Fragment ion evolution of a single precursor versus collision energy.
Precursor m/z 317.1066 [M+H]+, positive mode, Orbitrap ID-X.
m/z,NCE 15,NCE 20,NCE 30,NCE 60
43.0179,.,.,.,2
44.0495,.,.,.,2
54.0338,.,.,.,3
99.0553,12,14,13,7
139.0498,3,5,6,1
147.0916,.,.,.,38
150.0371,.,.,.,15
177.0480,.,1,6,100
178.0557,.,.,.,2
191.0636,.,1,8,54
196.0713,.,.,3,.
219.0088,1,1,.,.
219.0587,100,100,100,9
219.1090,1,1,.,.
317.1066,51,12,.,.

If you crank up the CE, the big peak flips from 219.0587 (C11H11N2OS+) to 177.0480 (C9H9N2S+).
Peak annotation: 219.0587 C11H11N2OS+; 191.0636 C10H11N2S+; 177.0480 C9H9N2S+; 147.0916 C9H11N2+; 99.0553 C4H7N2O+
Neutral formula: C15H16N4O2S
Which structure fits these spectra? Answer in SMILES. Cc1cc(NC(=O)CSc2nc3cc(C)c(C)cc3[nH]2)no1
